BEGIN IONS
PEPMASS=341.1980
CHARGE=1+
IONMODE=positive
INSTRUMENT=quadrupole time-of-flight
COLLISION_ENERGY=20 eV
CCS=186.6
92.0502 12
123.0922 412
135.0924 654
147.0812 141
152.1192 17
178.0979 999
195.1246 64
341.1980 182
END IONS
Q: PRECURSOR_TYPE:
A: [M+H]+
Q: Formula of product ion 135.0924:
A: C8H11N2+
Q: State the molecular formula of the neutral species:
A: C19H24N4O2
Q: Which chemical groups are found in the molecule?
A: methoxy; aniline nitrogen; urea; benzene ring; pyridine
Q: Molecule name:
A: 1-{[2-(dimethylamino)pyridin-3-yl]methyl}-3-(4-methoxy-2,3-dihydro-1H-inden-1-yl)urea
Q: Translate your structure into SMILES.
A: COc1cccc2c1CCC2NC(=O)NCc1cccnc1N(C)C
